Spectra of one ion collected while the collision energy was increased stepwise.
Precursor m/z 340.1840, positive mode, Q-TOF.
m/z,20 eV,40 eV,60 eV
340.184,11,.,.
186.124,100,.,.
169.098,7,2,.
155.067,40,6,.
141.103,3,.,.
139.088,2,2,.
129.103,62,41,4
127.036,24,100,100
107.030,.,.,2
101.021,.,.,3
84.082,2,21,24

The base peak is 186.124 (C8H16N3O2+) when the collision energy is low and 127.036 (C7H5F2+) when it is high.
Adduct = [M+H]+
Fragments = 186.124 C8H16N3O2+; 155.067 C9H9F2+; 129.103 C6H13N2O+; 127.036 C7H5F2+; 84.082 C5H10N+
Formula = C17H23F2N3O2
Smiles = CCC(NCC(=O)NC1CCCCNC1=O)c1ccc(F)cc1F
Name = 2-{[1-(2,4-difluorophenyl)propyl]amino}-N-(2-oxoazepan-3-yl)acetamide
